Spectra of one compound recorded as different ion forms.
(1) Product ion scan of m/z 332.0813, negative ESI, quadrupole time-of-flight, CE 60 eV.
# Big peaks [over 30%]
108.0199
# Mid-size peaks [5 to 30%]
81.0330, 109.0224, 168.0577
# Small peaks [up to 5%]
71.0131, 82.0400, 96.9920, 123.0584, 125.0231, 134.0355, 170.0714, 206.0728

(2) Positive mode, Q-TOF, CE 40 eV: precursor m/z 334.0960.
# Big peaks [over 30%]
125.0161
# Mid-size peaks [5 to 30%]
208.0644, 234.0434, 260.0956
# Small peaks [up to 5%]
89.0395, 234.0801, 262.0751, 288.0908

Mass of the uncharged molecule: 333.0886 from 332.0813 as [M-H]-, 333.0887 from 334.0960 as [M+H]+.
1. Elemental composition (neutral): C16H16ClN3O3
2. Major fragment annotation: from the [M-H]- precursor, 134.0355 C6H4N3O-, 108.0199 C4H2N3O-, 96.9920 C4HO3-, 81.0330 C5H5O-
3. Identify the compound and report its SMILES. C1CC(C(=O)Nc2nccn2Cc2ccccc2Cl)C1C(=O)O
